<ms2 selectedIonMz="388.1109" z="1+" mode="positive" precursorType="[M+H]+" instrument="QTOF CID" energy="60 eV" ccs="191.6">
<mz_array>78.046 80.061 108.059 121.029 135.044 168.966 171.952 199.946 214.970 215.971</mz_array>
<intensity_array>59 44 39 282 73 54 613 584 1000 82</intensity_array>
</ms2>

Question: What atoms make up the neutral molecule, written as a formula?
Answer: C17H26BrNO4
Question: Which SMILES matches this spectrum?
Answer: C1COCCC1(O)CNCc1cc(Br)c(OCCC)c(OC)c1
